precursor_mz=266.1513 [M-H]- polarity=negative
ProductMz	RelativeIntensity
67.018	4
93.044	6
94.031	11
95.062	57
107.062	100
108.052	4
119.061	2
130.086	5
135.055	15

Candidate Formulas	C13H21N3O3 (+1.1 ppm), C10H22FN3O4 (-3.2 ppm), C13H21F4N (-9.1 ppm); 10 CHNOPSFCl formulas within 10 ppm
Formula	C13H21N3O3
Fragments	135.055 C7H7N2O-, 107.062 C6H7N2-, 95.062 C5H7N2-, 94.031 C5H4NO-, 93.044 C5H5N2-
Smiles	Cc1cc(C)n(CC(=O)N(CC(=O)O)CC(C)C)n1
Instrument	Bruker timsTOF Pro 2
Collision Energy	60 eV
Ccs	168.1
